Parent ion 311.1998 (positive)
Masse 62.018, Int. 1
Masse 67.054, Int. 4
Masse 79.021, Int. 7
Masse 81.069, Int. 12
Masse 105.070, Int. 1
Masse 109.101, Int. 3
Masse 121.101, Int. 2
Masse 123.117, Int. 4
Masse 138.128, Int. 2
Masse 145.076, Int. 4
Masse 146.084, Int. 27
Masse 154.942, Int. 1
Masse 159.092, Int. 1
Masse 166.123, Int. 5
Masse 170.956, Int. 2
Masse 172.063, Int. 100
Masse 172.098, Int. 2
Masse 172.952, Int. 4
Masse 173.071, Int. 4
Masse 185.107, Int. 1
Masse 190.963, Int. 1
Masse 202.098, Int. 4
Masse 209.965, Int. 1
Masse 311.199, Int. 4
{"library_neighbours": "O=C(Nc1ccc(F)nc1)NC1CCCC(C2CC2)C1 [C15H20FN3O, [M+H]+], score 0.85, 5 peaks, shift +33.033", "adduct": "[M]+", "formula": "C19H25N3O", "smiles": "Cn1ccc2ccc(NC(=O)N3CC4CCCCCCC43)cc21", "instrument": "Orbitrap ID-X", "collision_energy": "NCE 30"}
